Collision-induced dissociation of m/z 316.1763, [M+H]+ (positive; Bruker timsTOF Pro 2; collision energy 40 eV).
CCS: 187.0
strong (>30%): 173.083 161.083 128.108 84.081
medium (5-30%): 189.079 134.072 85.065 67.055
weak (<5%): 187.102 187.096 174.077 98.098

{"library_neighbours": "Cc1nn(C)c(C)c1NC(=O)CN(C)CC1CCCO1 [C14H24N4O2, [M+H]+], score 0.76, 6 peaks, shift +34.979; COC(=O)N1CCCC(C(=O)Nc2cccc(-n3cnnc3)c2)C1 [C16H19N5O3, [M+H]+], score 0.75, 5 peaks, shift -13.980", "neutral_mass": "315.1695", "candidate_formulas": "C16H29NOS2 (-0.1 ppm), C13H25ClF3N3 (+0.4 ppm), C16H21N5O2 (-1.6 ppm), C15H25NO6 (+2.7 ppm), C11H27ClFN5S (+9.7 ppm); 22 CHNOPSFCl formulas within 10 ppm", "formula": "C16H21N5O2", "fragments": "173.083 C9H9N4+, 128.108 C7H14NO+, 84.081 C5H10N+", "smiles": "CC(NC1CCOCC1)C(=O)Nc1ccc(-n2cncn2)cc1", "name": "2-[(oxan-4-yl)amino]-N-[4-(1H-1,2,4-triazol-1-yl)phenyl]propanamide"}
